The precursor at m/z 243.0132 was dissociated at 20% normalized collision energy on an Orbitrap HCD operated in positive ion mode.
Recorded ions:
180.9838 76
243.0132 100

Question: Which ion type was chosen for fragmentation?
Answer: [M+H-H2O]+
Question: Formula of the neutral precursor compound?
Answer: C9H13BrN2O2
